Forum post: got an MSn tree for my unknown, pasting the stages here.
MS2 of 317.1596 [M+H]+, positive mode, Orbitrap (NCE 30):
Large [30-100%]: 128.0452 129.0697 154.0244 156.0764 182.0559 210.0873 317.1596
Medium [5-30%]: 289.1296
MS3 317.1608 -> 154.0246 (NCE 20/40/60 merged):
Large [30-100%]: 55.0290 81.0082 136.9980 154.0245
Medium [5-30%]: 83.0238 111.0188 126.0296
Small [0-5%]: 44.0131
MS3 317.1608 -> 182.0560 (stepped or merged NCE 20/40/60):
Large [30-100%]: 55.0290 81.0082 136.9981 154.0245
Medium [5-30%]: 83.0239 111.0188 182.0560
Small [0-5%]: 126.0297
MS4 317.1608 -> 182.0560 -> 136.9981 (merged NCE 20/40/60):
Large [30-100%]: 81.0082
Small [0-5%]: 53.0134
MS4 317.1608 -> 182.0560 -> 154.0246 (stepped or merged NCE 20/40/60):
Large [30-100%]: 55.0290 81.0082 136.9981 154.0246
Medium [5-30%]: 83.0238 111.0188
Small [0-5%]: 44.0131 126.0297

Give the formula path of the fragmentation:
C16H21N4O3+ -(C9H13N)-> C7H8N3O3+ -(C2H7N)-> C5HN2O3+
C16H21N4O3+ -(C9H13N)-> C7H8N3O3+ -(C2H4)-> C5H4N3O3+
FORMULA	C16H20N4O3
SMILES	CCOc1ncc(NC(=O)Nc2ccccc2C)c(OCC)n1
